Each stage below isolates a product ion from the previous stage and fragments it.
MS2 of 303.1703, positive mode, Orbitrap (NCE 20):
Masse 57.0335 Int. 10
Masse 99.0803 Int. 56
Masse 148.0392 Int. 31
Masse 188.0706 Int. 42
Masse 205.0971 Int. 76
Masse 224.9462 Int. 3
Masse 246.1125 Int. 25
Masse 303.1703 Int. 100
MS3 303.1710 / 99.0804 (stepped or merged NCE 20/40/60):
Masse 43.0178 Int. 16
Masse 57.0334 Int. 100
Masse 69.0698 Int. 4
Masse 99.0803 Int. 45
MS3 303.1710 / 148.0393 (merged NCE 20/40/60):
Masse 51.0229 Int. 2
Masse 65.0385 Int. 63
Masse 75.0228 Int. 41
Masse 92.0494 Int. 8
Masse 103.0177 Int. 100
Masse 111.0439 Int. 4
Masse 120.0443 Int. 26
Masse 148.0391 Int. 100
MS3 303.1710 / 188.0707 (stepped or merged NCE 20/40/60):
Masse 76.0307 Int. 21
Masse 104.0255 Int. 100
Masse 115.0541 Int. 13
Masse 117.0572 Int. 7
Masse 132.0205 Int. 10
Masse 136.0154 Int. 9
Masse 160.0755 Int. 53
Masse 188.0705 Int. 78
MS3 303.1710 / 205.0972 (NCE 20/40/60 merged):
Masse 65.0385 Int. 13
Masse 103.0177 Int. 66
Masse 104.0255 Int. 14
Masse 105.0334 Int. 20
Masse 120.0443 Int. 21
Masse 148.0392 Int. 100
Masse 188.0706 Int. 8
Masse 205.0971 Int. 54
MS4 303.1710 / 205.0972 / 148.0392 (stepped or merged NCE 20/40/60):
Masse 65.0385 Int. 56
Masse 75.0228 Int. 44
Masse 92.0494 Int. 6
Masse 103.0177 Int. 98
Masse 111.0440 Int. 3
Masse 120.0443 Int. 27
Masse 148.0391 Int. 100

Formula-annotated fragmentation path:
C17H23N2O3+, minus C11H12N2O2 gives C6H11O+
C17H23N2O3+, minus C9H17NO gives C8H6NO2+
C17H23N2O3+, minus C6H13NO gives C11H10NO2+
C17H23N2O3+, minus C6H10O gives C11H13N2O2+, minus C3H7N gives C8H6NO2+
ADDUCT	[M+H]+
FORMULA	C17H22N2O3
SMILES	CC1(NC(=O)c2ccc(C(=O)NC3CC3)cc2)CCCOC1
